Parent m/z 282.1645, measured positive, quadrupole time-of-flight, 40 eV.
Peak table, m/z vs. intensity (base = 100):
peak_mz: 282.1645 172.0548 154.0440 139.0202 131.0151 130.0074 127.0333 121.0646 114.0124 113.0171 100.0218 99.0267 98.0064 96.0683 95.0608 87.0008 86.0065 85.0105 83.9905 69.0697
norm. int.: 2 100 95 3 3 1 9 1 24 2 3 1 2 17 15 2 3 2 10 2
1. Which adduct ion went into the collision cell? [M+H]+
2. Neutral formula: C14H23N3OS
3. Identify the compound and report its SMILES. CC1CCCC(CSc2nnc(CO)n2C2CC2)C1
